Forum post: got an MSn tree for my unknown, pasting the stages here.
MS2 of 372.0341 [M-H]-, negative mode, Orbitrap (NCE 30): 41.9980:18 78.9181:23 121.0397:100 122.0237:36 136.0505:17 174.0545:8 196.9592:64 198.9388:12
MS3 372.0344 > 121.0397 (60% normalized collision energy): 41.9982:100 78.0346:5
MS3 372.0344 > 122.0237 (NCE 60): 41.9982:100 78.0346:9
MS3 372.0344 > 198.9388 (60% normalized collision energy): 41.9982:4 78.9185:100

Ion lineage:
C17H15BrN3O2- -(C11H10BrNO)-> C6H5N2O-
Question: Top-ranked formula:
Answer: C17H16BrN3O2
Question: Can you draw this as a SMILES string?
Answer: CCC1=NN(C(=O)c2ccncc2)C(O)(c2ccc(Br)cc2)C1
